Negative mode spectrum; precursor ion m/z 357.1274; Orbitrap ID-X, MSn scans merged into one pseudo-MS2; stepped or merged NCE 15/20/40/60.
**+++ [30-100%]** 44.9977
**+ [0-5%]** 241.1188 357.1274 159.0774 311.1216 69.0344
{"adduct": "[M+HCOO]-", "formula": "C12H19F3N2O4", "groups": "alcohol; urea; piperidine; trifluoromethyl", "smiles": "O=C(NCC1COCCO1)N1CCC(O)(C(F)(F)F)CC1"}
